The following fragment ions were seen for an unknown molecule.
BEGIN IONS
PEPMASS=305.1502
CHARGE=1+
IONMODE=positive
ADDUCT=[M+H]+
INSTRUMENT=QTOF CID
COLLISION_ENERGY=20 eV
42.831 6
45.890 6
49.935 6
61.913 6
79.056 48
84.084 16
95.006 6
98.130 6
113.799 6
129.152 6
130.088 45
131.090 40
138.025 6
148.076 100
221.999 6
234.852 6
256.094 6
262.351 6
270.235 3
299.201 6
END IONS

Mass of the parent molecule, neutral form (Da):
304.1423
Mass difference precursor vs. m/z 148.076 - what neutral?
C7H11NO3
Proposed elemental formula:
C16H20N2O4
Structure, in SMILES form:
C1CC1N(C(=O)Cc1ccc(NC(C)=O)cc1)C(C)C(=O)O
